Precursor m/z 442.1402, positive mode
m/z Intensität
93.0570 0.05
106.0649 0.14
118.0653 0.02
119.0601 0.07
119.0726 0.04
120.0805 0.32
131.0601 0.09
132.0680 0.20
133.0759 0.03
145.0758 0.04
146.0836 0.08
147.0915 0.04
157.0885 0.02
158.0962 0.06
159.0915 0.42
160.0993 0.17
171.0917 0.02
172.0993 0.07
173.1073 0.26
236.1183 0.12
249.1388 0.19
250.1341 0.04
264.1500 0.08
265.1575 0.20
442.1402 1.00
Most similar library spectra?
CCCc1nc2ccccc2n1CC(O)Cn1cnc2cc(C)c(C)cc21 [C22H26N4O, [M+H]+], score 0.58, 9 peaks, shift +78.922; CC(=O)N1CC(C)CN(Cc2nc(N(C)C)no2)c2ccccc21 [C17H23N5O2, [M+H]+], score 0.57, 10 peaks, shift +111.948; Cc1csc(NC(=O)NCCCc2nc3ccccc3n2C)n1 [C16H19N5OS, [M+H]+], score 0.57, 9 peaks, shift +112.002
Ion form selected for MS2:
[M+H]+
Q: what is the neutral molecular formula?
C23H21F2N3O2S
Which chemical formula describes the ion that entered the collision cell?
C23H22F2N3O2S+
Moieties:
aniline nitrogen, sulfonamide, benzene ring, imidazole, aryl fluoride
What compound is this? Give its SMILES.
CCn1c(CCc2ccccc2NS(=O)(=O)c2cc(F)ccc2F)nc2ccccc21
Annotated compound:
N-{2-[2-(1-ETHYL-1H-1,3-BENZODIAZOL-2-YL)ETHYL]PHENYL}-2,5-DIFLUOROBENZENE-1-SULFONAMIDE
Instrument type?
Orbitrap ID-X
Collision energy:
merged NCE 20/45/60
